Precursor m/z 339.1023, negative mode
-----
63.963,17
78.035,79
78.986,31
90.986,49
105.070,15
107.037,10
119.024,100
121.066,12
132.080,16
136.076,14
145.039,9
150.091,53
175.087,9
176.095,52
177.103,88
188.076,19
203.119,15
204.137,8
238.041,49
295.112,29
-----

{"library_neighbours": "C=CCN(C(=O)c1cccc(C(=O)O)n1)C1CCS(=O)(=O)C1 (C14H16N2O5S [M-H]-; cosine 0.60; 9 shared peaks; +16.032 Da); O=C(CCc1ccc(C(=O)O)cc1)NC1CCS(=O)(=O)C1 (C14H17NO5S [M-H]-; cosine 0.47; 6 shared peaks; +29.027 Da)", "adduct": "[M-H]-", "formula": "C15H20N2O5S", "fragments": "177.103 C10H13N2O-, 119.024 C6H3N2O-, 78.035 C5H4N-", "name": "5-[butyl(1,1-dioxo-1lambda6-thiolan-3-yl)carbamoyl]pyridine-2-carboxylic acid", "smiles": "CCCCN(C(=O)c1ccc(C(=O)O)nc1)C1CCS(=O)(=O)C1", "instrument": "Bruker timsTOF Pro 2", "collision_energy": "40 eV", "ccs": "191.7"}
